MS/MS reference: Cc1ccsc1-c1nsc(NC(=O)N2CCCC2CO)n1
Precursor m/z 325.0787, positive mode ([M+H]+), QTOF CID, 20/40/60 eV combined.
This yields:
TALL: 102.092 [C5H12NO+] 198.016 [C7H8N3S2+] 223.996 [C8H6N3OS2+] | MEDIUM: 84.082 [C5H10N+] 97.011 [C5H5S+] 123.014 124.022 128.071 [C6H10NO2+] 155.994 325.079 [C13H17N4O2S2+] | SHORT: 75.002 85.065 [C5H9O+] 122.007 128.984
